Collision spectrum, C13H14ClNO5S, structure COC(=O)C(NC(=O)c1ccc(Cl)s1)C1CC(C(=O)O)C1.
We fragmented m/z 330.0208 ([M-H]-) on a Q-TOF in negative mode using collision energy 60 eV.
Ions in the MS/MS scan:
Low abundance at m/z 79.9727, 107.9670, 107.9914, 124.0411, 162.0016.
Less abundant at m/z 105.9758, 108.0462, 110.0624.
Abundant at m/z 80.9815, 92.9814, 116.9574.
Ion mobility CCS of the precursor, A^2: 175.3
